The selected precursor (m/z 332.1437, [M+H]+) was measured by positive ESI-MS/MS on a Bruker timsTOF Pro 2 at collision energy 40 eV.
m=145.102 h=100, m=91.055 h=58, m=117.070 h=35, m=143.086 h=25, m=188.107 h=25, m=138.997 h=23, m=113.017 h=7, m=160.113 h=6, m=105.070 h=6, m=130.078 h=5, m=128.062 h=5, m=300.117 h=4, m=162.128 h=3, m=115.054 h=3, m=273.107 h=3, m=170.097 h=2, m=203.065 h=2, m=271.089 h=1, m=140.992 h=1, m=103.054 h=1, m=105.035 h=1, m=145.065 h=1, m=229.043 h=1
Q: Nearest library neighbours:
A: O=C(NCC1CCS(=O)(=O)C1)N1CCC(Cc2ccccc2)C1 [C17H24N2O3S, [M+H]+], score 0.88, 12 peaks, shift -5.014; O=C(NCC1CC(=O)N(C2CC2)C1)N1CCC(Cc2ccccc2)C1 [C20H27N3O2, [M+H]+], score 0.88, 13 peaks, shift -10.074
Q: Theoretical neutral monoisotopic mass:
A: 331.1354
Q: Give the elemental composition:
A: C17H21N3O2S
Q: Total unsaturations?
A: 9
Q: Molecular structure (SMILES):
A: C1C(Cc2ccccc2)CCN1C(=O)Nc1nc(COC)cs1
